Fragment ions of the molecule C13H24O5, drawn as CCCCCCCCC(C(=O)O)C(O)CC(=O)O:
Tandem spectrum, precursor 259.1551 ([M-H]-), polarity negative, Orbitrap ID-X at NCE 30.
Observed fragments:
- BIG PEAKS, > 30 %: 197.1538
- MID-SIZE PEAKS, 5–30 %: 41.0029; 43.0186; 87.0084; 155.1438; 171.1387
- SMALL PEAKS, ≤ 5 %: 59.0135
